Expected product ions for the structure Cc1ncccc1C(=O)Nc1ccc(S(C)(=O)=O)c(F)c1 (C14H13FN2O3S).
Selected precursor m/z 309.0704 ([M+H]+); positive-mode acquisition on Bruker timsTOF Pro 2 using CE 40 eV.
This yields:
92.050;289 C6H6N+ | 94.065;29 C6H8N+ | 120.045;483 C7H6NO+ | 201.083;37 C12H10FN2+ | 229.078;37 C13H10FN2O+ | 230.086;1000 C13H11FN2O+ | 309.071;82 C14H14FN2O3S+
